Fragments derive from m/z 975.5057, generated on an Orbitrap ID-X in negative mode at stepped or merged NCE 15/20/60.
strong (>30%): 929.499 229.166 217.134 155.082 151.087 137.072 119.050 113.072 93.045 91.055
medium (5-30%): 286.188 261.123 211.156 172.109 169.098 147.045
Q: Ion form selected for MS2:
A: [M+HCOO]-
Q: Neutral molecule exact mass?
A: 930.5076
Q: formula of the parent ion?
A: C47H67N12O11-
Q: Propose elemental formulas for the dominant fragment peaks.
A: 929.499 C46H65N12O9-, 261.123 C14H17N2O3-, 217.134 C13H17N2O-, 119.050 C8H7O-, 91.055 C7H7-
Q: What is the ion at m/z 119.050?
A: C8H7O-
Q: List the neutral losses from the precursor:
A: CH2O2 (formic acid from the adduct) to 929.499
Q: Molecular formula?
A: C46H66N12O9
Q: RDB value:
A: 20
Q: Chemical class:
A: Organic acids and derivatives > Carboxylic acids and derivatives > Amino acids, peptides, and analogues
Q: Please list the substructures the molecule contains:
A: carboxylic acid, amide, phenol, primary amine, guanidine, benzene ring, pyrrolidine
Q: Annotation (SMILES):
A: CCC(C)C(NC(=O)C(Cc1ccc(O)cc1)NC(=O)C(NC(=O)C(N)CCCN=C(N)N)C(C)C)C(=O)NC(Cc1cnc[nH]1)C(=O)N1CCCC1C(=O)NC(Cc1ccccc1)C(=O)O
Q: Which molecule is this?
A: Angiotensin iii
